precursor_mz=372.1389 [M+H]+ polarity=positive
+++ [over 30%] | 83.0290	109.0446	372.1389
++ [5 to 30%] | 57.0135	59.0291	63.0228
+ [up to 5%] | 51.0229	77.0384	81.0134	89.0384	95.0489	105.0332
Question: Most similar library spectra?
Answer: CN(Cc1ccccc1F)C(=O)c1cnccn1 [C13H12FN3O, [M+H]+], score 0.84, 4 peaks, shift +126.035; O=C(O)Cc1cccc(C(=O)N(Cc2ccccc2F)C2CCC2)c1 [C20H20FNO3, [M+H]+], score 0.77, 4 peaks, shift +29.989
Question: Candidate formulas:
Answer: C12H27ClN5O2PS (+1.2 ppm), C24H18FNO2 (-1.4 ppm), C19H18F5NO (+2.1 ppm), C17H23F2N3S2 (+4.0 ppm); 45 CHNOPSFCl formulas within 5 ppm
Question: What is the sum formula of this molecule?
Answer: C24H18FNO2
Question: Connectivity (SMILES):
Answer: Cc1ccc2c(c1)c(=O)c(C(=O)c1ccccc1)cn2Cc1ccccc1F
Question: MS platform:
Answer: Orbitrap ID-X, MSn scans merged into one pseudo-MS2
Question: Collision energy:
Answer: merged NCE 20/40/45/60
